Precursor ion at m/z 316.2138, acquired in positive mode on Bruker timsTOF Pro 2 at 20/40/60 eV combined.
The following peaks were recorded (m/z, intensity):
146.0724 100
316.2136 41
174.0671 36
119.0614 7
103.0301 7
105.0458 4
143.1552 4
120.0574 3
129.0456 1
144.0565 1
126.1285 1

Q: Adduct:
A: [M+H]+
Q: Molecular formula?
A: C17H25N5O
Q: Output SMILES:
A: N(C)(CC(=O)NCC1CCCN(CC)C1)c1ccc(C#N)cn1
Q: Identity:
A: 2-[(5-cyanopyridin-2-yl)(methyl)amino]-N-[(1-ethylpiperidin-3-yl)methyl]acetamide
